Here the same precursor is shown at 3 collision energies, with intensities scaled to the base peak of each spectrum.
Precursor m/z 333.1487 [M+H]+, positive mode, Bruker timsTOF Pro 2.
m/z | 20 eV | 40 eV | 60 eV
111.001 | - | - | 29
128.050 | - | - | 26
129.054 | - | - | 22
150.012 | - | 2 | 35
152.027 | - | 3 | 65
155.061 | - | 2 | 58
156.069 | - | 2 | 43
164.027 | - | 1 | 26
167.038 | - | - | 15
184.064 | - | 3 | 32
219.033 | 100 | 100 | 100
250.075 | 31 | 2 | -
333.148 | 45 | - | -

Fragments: 250.075 C12H13ClN3O+, 219.033 C11H8ClN2O+, 156.069 C10H8N2+, 111.001 C6H4Cl+
Formula: C17H21ClN4O
Smiles: Cc1c(C(=O)N(C)C2CCNCC2)cnn1-c1ccccc1Cl
